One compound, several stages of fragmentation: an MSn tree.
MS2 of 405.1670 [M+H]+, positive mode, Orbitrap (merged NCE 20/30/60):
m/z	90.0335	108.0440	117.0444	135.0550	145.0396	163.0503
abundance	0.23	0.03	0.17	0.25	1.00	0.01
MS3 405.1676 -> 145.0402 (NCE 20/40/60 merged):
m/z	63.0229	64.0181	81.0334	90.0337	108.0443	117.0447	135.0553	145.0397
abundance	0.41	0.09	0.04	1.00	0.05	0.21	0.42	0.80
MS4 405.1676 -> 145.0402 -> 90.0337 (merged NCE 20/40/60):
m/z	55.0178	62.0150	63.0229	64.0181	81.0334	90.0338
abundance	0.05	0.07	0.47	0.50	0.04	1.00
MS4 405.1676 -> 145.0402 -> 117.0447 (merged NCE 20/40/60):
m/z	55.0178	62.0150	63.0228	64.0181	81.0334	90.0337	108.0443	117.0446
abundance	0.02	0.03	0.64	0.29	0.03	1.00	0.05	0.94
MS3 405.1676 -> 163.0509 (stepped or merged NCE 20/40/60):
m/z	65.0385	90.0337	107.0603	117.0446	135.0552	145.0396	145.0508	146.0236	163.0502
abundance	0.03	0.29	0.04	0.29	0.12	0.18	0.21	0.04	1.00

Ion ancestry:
C21H21N6O3+ -(C13H16N4O2)-> C8H5N2O+ -(C2HNO)-> C6H4N+
C21H21N6O3+ -(C13H16N4O2)-> C8H5N2O+ -(CO)-> C7H5N2+
C21H21N6O3+ -(C13H14N4O)-> C8H7N2O2+
FORMULA	C21H20N6O3
SMILES	O=C1COCC(CC2CN(C(=O)c3cccc(-n4cnnn4)c3)c3ccccc32)N1
